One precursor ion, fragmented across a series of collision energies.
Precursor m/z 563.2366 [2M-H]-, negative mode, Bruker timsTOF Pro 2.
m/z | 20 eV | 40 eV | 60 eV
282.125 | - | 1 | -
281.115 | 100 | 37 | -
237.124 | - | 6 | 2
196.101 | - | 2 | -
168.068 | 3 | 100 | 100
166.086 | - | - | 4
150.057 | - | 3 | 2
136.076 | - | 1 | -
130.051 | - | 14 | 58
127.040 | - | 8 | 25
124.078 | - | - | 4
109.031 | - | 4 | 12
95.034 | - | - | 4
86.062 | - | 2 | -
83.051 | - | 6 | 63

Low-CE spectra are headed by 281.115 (C13H17N2O5-); high-CE spectra are headed by 168.068 (C8H10NO3-).
For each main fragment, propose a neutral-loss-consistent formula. 281.115 C13H17N2O5-, 168.068 C8H10NO3-, 130.051 C5H8NO3-, 127.040 C6H7O3-, 109.031 C6H5O2-, 83.051 C5H7O-
Determine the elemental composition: C13H18N2O5
Suggested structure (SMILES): Cc1noc(C)c1C(C)C(=O)N1CCOCC1C(=O)O
